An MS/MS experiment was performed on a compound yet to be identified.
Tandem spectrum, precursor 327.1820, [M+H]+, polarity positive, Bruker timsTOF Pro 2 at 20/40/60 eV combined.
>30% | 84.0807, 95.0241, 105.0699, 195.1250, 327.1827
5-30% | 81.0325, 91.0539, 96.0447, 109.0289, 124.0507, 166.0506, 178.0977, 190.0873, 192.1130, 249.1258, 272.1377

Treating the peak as [M+H]+ leaves a neutral of 327.1820 - 1.0073 = 326.1747 Da.
Entry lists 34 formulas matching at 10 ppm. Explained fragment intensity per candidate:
C18H22N4O2 +1.4 ppm, 100%
C15H23FN4O3 -2.1 ppm, 98%
C16H27N2O3P -3.7 ppm, 100%
C11H19FN10O +6.1 ppm, 98%
C15H26N4O2S -9.0 ppm, 98%
Result: C18H22N4O2 (+1.4 ppm, RDBE 10). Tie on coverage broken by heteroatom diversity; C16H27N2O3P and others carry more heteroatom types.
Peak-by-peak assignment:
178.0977 C9H12N3O+, loss of C9H11NO
124.0507 C5H6N3O+, loss of C13H17NO
105.0699 C8H9+, loss of C10H14N4O2
96.0447 C5H6NO+, loss of C13H17N3O
95.0241 C4H3N2O+, loss of C14H20N2O
91.0539 C7H7+, loss of C11H16N4O2; benzyl/tropylium
84.0807 C5H10N+, loss of C13H13N3O2; tetrahydropyridinium (piperidine type)
81.0325 C5H5O+, loss of C13H18N4O
Our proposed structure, O=C(CCc1ccccc1)NC1CCN(C(=O)c2cc[nH]n2)CC1, matches the formula C18H22N4O2.
